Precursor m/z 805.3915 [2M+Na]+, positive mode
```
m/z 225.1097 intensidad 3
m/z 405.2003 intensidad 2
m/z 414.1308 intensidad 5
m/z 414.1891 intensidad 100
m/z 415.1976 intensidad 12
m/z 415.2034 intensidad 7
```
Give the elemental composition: C22H25N5O2
Instrument: Bruker timsTOF Pro 2
Energy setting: 40 eV
CCS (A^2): 287.2
